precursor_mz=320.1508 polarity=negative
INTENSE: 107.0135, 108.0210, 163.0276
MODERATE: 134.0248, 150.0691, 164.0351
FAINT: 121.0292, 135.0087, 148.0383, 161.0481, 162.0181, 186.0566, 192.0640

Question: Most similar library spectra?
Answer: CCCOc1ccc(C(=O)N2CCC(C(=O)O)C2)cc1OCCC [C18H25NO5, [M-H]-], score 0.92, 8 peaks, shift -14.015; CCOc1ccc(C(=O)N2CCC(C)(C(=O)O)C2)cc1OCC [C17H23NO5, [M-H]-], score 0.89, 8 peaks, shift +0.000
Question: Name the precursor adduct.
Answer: [M-H]-
Question: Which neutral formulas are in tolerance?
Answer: C17H23NO5 (+1.4 ppm), C18H19N5O (-2.8 ppm), C15H28FNOS2 (-4.9 ppm), C10H23F4N5S (-9.2 ppm), C12H21F2N5O3 (-9.9 ppm); 28 CHNOPSFCl formulas within 10 ppm
Question: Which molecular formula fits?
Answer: C17H23NO5
Question: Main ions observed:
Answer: 150.0691 C9H10O2-, 108.0210 C6H4O2-, 107.0135 C6H3O2-
Question: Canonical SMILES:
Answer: CCCOc1ccc(C(=O)N2CCC(C(=O)O)C2)cc1OCC
Question: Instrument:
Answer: Bruker timsTOF Pro 2
Question: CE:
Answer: 60 eV
Question: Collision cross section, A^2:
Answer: 192.7
